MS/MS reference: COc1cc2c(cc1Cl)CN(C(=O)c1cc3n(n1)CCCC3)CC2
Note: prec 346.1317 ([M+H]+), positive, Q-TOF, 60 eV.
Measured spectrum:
#Mass,height
77.039,0.10
79.019,0.05
91.055,0.05
146.073,0.02
149.072,1.00
